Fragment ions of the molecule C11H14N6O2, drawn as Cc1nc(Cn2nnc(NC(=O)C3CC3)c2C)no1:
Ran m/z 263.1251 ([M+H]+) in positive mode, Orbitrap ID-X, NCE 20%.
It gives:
moderate, 5-30%: m/z 168.077 108.056 245.115 [C11H13N6O+] 84.056 [C3H6N3+] 150.066 [C7H8N3O+] 126.066 151.087
intense, above 30% of base peak: m/z 263.125 [C11H15N6O2+] 69.033 [C4H5O+] 167.093 [C7H11N4O+] 83.060 125.082 [C5H9N4+]
